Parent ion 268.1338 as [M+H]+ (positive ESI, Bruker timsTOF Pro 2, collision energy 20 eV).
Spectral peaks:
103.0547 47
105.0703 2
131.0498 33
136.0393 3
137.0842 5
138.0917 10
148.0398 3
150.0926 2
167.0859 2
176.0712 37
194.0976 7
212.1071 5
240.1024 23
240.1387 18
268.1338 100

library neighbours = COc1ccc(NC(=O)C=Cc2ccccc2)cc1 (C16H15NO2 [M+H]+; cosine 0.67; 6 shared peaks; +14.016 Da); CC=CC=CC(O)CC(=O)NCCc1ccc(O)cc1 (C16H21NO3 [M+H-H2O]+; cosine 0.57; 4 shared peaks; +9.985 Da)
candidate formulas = C11H23Cl2N3 (-1.4 ppm), C17H17NO2 (+2.2 ppm), C7H15F2N7O2 (+3.7 ppm), C9H21N3O4S (+4.7 ppm), C9H22ClN5S (-7.2 ppm); 16 CHNOPSFCl formulas within 10 ppm
formula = C17H17NO2
smiles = CCOc1ccccc1NC(=O)C1Cc2ccccc21
name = N-(2-ethoxyphenyl)bicyclo[4.2.0]octa-1,3,5-triene-7-carboxamide
